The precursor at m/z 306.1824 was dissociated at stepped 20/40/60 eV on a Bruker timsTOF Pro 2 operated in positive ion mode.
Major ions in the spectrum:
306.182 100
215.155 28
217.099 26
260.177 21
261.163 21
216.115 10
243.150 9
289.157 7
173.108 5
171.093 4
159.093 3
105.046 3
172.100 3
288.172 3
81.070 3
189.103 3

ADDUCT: [M+H]+
NEUTRAL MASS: 305.1739
PRECURSOR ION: C16H24N3O3+
FRAGMENTS: 260.177 C15H22N3O+; 217.099 C12H13N2O2+; 215.155 C14H19N2+
NEUTRAL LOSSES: CH2O2 (formic acid (or H2O + CO)) to 260.177
FORMULA: C16H23N3O3
RDBE: 7
GROUPS: carboxylic acid; amide; aniline nitrogen; pyridine; piperidine
SMILES: CC(C)(CC1CCCN(c2cccc(C(=O)O)n2)C1)C(N)=O
